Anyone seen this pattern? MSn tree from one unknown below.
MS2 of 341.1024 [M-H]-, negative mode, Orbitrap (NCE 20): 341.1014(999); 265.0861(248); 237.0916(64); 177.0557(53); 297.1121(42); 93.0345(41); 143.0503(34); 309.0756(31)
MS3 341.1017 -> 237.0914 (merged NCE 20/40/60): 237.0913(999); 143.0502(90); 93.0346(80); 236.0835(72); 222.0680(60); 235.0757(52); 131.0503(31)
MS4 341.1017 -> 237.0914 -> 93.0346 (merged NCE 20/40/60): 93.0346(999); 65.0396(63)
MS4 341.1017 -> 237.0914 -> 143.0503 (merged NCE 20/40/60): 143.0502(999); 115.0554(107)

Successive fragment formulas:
C19H17O6- -(C3H4O4)-> C16H13O2- -(C10H8O)-> C6H5O-
C19H17O6- -(C3H4O4)-> C16H13O2- -(C6H6O)-> C10H7O-
Q: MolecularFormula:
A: C19H18O6
Q: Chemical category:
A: Benzenoids > Phenols > 1-hydroxy-2-unsubstituted benzenoids
Q: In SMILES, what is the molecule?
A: COC(=O)C1C(c2ccc(O)cc2)C(C(=O)O)C1c1ccc(O)cc1
